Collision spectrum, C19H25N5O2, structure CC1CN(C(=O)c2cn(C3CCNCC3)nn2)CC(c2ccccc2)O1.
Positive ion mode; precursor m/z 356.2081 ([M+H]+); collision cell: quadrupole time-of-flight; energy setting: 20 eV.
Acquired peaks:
ProductMz | I(rel) [%] | assignment
82.065 | 9 | C5H8N+
84.081 | 86 | C5H10N+
151.087 | 13 | 
153.078 | 7 | C6H9N4O+
153.103 | 4 | 
160.113 | 4 | C11H14N+
178.123 | 25 | C11H16NO+
200.107 | 3 | 
212.108 | 3 | 
227.118 | 8 | 
229.134 | 4 | 
230.118 | 7 | 
236.151 | 38 | C11H18N5O+
245.129 | 9 | 
273.137 | 61 | C14H17N4O2+
356.209 | 100 | C19H26N5O2+
CCS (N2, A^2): 202.2
